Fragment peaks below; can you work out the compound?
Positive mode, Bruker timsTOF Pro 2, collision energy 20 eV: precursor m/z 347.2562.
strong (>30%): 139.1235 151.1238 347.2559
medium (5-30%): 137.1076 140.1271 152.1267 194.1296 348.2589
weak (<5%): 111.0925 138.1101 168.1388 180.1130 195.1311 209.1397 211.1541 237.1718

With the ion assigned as [M+H]+, the free molecule has mass 347.2562 - 1.0073 = 346.2489.
10 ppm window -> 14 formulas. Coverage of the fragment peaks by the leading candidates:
C15H31FN6O2 -0.9 ppm, 70%
C18H30N6O +2.4 ppm, 79%
C16H35N4O2P -2.4 ppm, 70%
Highest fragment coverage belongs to C18H30N6O, which deviates by +2.4 ppm and has RDBE 7.
Annotated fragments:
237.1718 C12H21N4O+, loss of C6H10N2
209.1397 C10H17N4O+, loss of C8H14N2
194.1296 C10H16N3O+, loss of C8H15N3
151.1238 C9H15N2+, loss of C9H16N4O
139.1235 C8H15N2+, loss of C10H16N4O
137.1076 C8H13N2+, loss of C10H18N4O
ID: CCc1nn(C)c(CC)c1CNC(=O)NC(C)c1cnn(C(C)C)c1  FORMULA: C18H30N6O
